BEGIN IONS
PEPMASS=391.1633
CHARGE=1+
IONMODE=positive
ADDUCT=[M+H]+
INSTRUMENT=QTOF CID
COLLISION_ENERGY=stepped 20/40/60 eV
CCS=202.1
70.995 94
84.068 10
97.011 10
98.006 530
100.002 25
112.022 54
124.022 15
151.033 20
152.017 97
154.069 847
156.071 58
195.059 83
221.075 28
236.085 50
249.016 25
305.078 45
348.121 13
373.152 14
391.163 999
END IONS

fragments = 195.059 C9H11N2OS+, 156.071 C7H12N2S+, 154.069 C8H12NS+, 152.017 C7H6NOS+, 98.006 C4H4NS+
formula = C19H26N4OS2
groups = amide; tertiary amine; piperazine; thiazole
smiles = CC(C)(C)c1nc(CN2CCN(C(=O)c3csc(C4CC4)n3)CC2)cs1
